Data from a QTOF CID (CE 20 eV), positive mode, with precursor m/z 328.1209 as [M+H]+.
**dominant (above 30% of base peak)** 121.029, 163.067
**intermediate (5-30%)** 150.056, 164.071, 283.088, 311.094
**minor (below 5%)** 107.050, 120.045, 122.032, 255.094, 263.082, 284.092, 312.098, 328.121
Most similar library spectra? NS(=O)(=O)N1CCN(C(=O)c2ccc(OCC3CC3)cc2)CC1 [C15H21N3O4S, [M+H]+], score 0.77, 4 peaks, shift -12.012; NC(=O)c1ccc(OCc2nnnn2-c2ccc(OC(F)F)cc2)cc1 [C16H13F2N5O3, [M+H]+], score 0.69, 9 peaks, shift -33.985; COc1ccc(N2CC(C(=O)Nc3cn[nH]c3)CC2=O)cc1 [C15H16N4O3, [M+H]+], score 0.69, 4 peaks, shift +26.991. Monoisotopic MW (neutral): 327.1132. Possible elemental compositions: C16H14FN5O2 (+1.4 ppm), C9H22N5O4PS (+1.9 ppm), C13H15F2N5O3 (-2.1 ppm), C8H19ClFN9S (-6.3 ppm), C9H19FN5O5P (+8.7 ppm); 49 CHNOPSFCl formulas within 10 ppm. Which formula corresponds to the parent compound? C16H14FN5O2. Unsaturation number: 12. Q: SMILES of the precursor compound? Cc1ccc(F)c(-n2nnnc2COc2ccccc2C(N)=O)c1. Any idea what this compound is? 2-{[1-(2-fluoro-5-methylphenyl)-1H-1,2,3,4-tetrazol-5-yl]methoxy}benzamide.
